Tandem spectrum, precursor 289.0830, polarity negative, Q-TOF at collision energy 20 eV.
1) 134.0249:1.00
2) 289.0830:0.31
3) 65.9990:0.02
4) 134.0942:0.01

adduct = [M-H]-
candidate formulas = C14H14N2O5 (0.0 ppm), C12H16F2N2O2S (+0.8 ppm), C15H10N6O (-4.6 ppm), C9H20FO7P (-9.6 ppm); 43 CHNOPSFCl formulas within 10 ppm
formula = C14H14N2O5
smiles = o1nc(C(=O)N2CCCC(C(=O)O)C2)cc1-c1ccco1
name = 1-[5-(furan-2-yl)-1,2-oxazole-3-carbonyl]piperidine-3-carboxylic acid
